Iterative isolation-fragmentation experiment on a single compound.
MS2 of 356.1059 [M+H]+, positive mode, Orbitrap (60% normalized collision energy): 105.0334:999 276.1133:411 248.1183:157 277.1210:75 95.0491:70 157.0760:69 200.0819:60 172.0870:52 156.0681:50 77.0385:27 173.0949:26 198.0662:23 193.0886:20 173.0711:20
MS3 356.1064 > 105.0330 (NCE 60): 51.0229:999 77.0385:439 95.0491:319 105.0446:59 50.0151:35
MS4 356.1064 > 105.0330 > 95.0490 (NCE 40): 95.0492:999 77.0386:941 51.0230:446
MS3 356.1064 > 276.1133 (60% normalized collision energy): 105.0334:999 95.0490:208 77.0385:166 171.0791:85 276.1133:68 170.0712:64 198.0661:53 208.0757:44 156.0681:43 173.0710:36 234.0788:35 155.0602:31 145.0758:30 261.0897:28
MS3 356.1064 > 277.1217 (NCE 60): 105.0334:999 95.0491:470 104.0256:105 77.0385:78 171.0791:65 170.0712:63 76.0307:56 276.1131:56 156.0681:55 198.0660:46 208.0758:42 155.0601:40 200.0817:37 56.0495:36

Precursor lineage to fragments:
C18H18N3O3S+ -(C11H13N3O2S)-> C7H5O+
C18H18N3O3S+ -(CH4O2S)-> C17H14N3O+
C18H18N3O3S+ -(CH3O2S)-> C17H15N3O+
{"formula": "C18H17N3O3S", "smiles": "O=S(C)(=O)c1ccc(C(=O)Nc2cccc(-c3nccn3C)c2)cc1"}
